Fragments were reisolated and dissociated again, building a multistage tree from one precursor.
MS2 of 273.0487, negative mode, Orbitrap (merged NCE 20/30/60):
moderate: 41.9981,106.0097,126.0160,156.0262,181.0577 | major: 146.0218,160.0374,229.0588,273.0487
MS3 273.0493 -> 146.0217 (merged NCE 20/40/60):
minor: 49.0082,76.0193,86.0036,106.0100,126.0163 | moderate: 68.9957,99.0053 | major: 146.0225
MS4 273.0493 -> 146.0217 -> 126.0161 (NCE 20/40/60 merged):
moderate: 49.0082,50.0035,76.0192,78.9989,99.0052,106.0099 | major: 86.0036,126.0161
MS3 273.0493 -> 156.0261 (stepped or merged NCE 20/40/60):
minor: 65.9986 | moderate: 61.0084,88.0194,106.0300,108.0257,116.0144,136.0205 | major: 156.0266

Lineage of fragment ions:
C11H8F3N2O3- -(C5H5NO3)-> C6H3F3N- -(FH)-> C6H2F2N-
C11H8F3N2O3- -(C4H4FNO2)-> C7H4F2NO-
Adduct: [M-H]-
Formula: C11H9F3N2O3
Smiles: O=C(NC1(C(=O)O)CC1)c1ccc(C(F)(F)F)cn1
